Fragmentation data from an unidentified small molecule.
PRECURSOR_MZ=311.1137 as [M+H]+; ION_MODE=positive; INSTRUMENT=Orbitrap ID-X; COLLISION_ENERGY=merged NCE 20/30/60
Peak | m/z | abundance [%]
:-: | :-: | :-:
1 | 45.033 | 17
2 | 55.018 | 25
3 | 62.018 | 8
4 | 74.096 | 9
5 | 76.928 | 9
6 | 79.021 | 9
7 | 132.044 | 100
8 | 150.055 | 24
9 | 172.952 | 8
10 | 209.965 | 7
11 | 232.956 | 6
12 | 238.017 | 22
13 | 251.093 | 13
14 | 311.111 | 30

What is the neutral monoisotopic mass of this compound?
310.1066
Determine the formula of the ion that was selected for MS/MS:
C16H15N4O3+
Formula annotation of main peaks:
150.055 C8H8NO2+, 132.044 C8H6NO+, 55.018 C3H3O+
Formula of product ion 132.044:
C8H6NO+
Single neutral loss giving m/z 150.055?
C8H7N3O
Suggest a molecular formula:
C16H14N4O3
In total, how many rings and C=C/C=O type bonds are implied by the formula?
12
Groups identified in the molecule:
amide, methoxy, benzene ring, pyridine
Annotated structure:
c1cccc(-c2nc(-c3cccnc3)no2)c1NC(=O)COC
